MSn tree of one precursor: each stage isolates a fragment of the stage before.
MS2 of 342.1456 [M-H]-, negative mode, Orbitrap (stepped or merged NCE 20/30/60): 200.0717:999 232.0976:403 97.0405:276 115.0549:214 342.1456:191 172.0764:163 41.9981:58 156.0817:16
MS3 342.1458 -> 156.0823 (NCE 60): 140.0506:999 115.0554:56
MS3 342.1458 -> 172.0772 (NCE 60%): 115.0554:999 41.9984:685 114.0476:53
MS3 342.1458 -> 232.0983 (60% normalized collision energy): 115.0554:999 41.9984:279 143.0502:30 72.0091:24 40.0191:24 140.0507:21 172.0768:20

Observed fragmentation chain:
C18H20N3O4- -(C7H10N2O4)-> C11H10N-
C18H20N3O4- -(C7H10N2O3)-> C11H10NO-
C18H20N3O4- -(C5H6N2O)-> C13H14NO3-
What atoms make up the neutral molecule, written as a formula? C18H21N3O4
Tentative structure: COC(=O)C(Cc1c[nH]n(C)c1=O)NC(=O)C1Cc2ccccc2C1
